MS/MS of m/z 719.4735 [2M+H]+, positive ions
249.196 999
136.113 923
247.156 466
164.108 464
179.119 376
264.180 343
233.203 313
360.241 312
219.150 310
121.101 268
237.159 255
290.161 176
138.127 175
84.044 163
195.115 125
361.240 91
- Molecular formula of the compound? C19H29N5O2
- Top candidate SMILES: Cc1n[nH]nc1C(=O)N1CCC2(CCCC2NC(=O)CC2CC2C)CC1
- Instrument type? Bruker timsTOF Pro 2
- Collision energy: 60 eV
- Collision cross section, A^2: 265.5
